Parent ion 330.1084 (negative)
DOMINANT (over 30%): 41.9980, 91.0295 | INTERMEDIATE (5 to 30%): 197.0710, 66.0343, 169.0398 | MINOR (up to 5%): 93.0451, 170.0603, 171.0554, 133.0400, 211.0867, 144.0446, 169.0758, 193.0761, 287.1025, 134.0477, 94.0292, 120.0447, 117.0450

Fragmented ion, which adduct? [M-H]-
Provide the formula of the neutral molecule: C16H17N3O5
Which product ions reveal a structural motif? 41.9980 = cyanate
Anyone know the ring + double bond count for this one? 10
State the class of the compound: Nucleosides, nucleotides, and analogues > Pyrimidine nucleosides > Pyrimidine 2-deoxyribonucleosides
Compound: N4-Benzoyl-2'-deoxycytidine
What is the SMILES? O=C(Nc1ccn(C2CC(O)C(CO)O2)c(=O)n1)c1ccccc1
Instrument: Orbitrap ID-X
Collision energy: NCE 60
